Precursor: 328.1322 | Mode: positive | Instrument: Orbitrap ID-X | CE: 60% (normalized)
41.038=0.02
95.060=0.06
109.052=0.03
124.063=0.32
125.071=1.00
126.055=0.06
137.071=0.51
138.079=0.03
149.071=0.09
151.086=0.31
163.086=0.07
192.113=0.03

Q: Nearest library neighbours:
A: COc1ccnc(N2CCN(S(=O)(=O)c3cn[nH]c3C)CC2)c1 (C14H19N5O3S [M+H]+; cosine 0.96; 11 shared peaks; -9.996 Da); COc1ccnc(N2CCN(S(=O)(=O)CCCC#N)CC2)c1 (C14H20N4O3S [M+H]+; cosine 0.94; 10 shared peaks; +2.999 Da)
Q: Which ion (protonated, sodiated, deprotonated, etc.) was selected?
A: [M+H]+
Q: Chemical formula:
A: C14H21N3O4S
Q: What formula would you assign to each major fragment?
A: 151.086 C8H11N2O+, 149.071 C8H9N2O+, 137.071 C7H9N2O+, 125.071 C6H9N2O+, 124.063 C6H8N2O+
Q: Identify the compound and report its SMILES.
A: COc1ccnc(N2CCN(S(=O)(=O)C3CCOC3)CC2)c1
